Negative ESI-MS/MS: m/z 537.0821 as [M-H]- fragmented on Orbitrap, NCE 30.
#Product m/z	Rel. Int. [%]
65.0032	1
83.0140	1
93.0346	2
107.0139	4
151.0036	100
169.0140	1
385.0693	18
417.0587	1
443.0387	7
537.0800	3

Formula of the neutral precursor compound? C30H18O10. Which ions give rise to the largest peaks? 443.0387 C24H11O9-, 151.0036 C7H3O4-. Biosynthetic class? Shikimates and Phenylpropanoids; Flavonoids; Flavones. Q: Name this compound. 3,8'-Biapigenin. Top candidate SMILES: O=c1c(-c2c(O)cc(O)c3c(=O)cc(-c4ccc(O)cc4)oc23)c(-c2ccc(O)cc2)oc2cc(O)cc(O)c12. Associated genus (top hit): Hypericum.
